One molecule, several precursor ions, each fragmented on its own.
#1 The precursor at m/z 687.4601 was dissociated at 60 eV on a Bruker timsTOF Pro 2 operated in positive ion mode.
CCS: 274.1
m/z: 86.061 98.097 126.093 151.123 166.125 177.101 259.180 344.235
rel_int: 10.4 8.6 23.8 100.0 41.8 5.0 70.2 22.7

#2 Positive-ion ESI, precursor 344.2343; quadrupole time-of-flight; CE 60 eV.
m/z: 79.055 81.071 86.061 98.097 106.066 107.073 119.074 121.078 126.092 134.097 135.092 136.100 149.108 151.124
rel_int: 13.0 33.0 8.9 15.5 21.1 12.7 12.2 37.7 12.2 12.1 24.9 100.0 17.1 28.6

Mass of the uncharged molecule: 343.2264 from 687.4601 as [2M+H]+; 343.2270 from 344.2343 as [M+H]+.
- Write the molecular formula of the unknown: C20H29N3O2
- What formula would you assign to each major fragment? from the [M+H]+ precursor, 151.124 C9H15N2+, 136.100 C8H12N2+, 135.092 C8H11N2+, 121.078 C7H9N2+, 81.071 C6H9+
- Compound: 4-cyclopropaneamido-N-[3-(dimethylamino)-2-methylphenyl]cyclohexane-1-carboxamide
- Candidate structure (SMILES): Cc1c(NC(=O)C2CCC(NC(=O)C3CC3)CC2)cccc1N(C)C
